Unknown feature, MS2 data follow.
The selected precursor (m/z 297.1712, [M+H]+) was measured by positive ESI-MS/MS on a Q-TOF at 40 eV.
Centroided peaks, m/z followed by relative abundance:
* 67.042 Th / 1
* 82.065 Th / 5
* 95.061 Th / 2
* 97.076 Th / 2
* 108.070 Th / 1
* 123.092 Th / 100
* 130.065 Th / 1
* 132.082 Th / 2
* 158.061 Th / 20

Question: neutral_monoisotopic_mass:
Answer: 296.1637
Question: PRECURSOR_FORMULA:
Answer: C17H21N4O+
Question: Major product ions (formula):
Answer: 158.061 C10H8NO+; 123.092 C7H11N2+
Question: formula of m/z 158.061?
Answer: C10H8NO+
Question: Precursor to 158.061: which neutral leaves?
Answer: C7H13N3
Question: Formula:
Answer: C17H20N4O
Question: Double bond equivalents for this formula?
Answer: 10
Question: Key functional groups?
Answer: amide; benzene ring; indole; pyrazole
Question: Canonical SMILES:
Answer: Cc1c(C(C)NC(=O)c2cn(C)c3ccccc23)cnn1C
Question: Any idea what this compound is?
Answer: N-[1-(1,5-dimethyl-1H-pyrazol-4-yl)ethyl]-1-methyl-1H-indole-3-carboxamide
